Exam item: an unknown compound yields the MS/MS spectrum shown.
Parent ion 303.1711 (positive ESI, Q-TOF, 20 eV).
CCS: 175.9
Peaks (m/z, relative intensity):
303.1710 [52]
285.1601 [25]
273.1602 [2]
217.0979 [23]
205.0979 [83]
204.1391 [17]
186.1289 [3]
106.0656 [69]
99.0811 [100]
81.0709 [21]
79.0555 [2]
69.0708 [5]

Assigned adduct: [M+H]+. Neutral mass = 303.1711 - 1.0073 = 302.1638 Da.
How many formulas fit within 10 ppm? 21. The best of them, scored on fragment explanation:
C10H22N8OS +0.3 ppm, 99%
C17H22N2O3 +2.6 ppm, 100%
C12H23ClN6O +5.4 ppm, 99%
C10H19FN8O2 +7.7 ppm, 100%
Result: C17H22N2O3 (+2.6 ppm, RDBE 8). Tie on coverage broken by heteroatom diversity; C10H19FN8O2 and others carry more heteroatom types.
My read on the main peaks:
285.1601 C17H21N2O2+, loss of water (H2O)
217.0979 C12H13N2O2+, loss of C5H10O
205.0979 C11H13N2O2+, loss of C6H10O
204.1391 C13H18NO+, loss of C4H5NO2
106.0656 C7H8N+, loss of C10H15NO3
99.0811 C6H11O+, loss of C11H12N2O2
81.0709 C6H9+, loss of C11H14N2O3
69.0708 C5H9+, loss of C12H14N2O3
Rough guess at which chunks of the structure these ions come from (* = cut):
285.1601 *CCC(Nc1ccc(CC2CC(=O)NC2=O)cc1)C(C)C*
217.0979 *C(*)Nc1ccc(CC2CC(=O)NC2=O)cc1
205.0979 *Nc1ccc(CC2CC(=O)NC2=O)cc1
204.1391 *Cc1ccc(NC2CCOCC2C)cc1
Taken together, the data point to CC1COCCC1Nc1ccc(CC2CC(=O)NC2=O)cc1 (C17H22N2O3).
